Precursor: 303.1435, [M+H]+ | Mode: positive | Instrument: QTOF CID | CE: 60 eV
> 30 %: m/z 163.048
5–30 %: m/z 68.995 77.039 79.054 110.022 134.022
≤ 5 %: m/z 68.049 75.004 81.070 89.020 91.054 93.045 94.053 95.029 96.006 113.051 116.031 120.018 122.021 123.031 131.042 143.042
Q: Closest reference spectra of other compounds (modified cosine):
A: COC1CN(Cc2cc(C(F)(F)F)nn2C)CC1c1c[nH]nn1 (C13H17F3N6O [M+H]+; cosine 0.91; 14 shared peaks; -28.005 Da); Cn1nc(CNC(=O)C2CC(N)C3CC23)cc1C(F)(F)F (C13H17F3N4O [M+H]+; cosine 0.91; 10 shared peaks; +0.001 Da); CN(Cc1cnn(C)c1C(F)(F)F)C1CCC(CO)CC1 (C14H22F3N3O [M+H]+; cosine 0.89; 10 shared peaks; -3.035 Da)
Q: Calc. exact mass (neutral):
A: 302.1354
Q: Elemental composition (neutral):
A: C13H17F3N4O
Q: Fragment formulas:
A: 163.048 C6H6F3N2+, 79.054 C6H7+, 68.995 CF3+
Q: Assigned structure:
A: Cn1nc(C(F)(F)F)cc1CNC(=O)C1CC(N)C2CC12
